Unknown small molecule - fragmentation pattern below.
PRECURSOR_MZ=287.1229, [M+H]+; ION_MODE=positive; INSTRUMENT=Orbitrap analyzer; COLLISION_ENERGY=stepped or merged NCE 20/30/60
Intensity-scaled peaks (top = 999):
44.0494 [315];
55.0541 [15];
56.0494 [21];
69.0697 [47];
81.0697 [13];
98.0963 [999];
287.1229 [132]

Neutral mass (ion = [M+H]+): 287.1229 - 1.0073 = 286.1156 Da.
My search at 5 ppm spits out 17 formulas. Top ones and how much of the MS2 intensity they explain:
C11H13F3N6 +0.9 ppm, 100%
C13H19FN2O2S +1.7 ppm, 100%
C12H18N2O6 -3.0 ppm, 100%
C8H14F4N6O -3.1 ppm, 100%
C8H15ClN10 -4.7 ppm, 100%
Spectrum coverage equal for C13H19FN2O2S and C11H13F3N6. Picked C13H19FN2O2S, +1.7 ppm, RDBE 5.
Product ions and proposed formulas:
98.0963 C6H12N+, loss of C7H8FNO2S
69.0697 C5H9+, loss of C8H11FN2O2S
44.0494 C2H6N+, loss of C11H14FNO2S
Portions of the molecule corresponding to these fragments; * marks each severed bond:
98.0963 *C1CCCNCC1
On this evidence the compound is N-(azepan-4-yl)-3-fluoro-N-methylbenzene-1-sulfonamide (C13H19FN2O2S), SMILES CN(C1CCCNCC1)S(=O)(=O)c1cccc(F)c1.
